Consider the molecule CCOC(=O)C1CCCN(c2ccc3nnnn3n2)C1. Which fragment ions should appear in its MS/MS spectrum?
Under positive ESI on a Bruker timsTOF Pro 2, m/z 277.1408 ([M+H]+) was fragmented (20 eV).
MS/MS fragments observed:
Minor [0-5%]: 120.0817,121.0767,147.0922,148.0765,175.0866 | Intermediate [5-30%]: 166.0869,193.0977,249.1100 [C10H13N6O2+] | Dominant [30-100%]: 194.1182,221.1291,277.1413 [C12H17N6O2+]
CCS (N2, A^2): 163.6
